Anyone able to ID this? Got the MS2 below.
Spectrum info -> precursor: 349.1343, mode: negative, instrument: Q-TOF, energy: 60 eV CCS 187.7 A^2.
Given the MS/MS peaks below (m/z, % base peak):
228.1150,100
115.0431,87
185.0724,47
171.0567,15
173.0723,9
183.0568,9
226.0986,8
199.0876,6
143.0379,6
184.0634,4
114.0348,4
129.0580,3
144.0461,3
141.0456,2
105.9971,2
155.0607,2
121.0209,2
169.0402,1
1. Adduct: [M-H]-
2. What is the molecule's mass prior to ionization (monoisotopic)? 350.1413
3. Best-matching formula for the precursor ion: C16H21N4O3S-
4. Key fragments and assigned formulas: 228.1150 C13H14N3O-, 226.0986 C13H12N3O-, 199.0876 C12H11N2O-, 185.0724 C11H9N2O-, 183.0568 C11H7N2O-, 173.0723 C10H9N2O-, 171.0567 C10H7N2O-, 115.0431 C8H5N-
5. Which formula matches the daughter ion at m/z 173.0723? C10H9N2O-
6. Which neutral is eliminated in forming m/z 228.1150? C3H7NO2S
7. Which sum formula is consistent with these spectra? C16H22N4O3S
8. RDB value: 8
9. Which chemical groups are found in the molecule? amide, sulfonamide, benzene ring, indole, piperazine
10. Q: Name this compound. 4-(1H-indole-5-carbonyl)-N-(propan-2-yl)piperazine-1-sulfonamide
11. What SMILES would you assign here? CC(C)NS(=O)(=O)N1CCN(C(=O)c2ccc3[nH]ccc3c2)CC1
